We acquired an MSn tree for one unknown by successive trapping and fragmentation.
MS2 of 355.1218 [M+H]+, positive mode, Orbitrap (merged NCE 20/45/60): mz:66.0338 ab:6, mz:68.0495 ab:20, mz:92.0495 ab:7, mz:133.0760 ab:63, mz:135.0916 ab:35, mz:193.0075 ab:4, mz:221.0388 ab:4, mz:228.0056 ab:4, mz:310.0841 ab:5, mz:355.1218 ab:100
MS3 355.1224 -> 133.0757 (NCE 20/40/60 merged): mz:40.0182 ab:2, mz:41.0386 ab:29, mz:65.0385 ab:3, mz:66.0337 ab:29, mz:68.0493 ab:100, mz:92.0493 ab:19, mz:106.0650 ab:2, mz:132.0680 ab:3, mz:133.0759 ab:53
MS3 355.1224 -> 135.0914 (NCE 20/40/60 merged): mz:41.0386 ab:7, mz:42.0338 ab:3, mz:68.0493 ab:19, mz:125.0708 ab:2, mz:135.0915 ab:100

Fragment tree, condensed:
C18H19N4O2S+ -(C10H10N2O2S)-> C8H9N2+
C18H19N4O2S+ -(C10H8N2O2S)-> C8H11N2+
Assigned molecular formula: C18H18N4O2S. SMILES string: CCOc1ccc2nc(NC(=O)c3cc(C)nc(C4CC4)n3)sc2c1. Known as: 2-Cyclopropyl-N-(6-ethoxy-1,3-benzothiazol-2-yl)-6-methylpyrimidine-4-carboxamide.
